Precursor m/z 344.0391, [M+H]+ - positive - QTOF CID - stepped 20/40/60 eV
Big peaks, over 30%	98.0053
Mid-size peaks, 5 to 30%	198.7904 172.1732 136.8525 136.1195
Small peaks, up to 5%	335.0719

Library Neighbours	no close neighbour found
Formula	C14H15Cl2N3OS
Smiles	CC(NC(=O)N(C)Cc1cscn1)c1ccc(Cl)cc1Cl
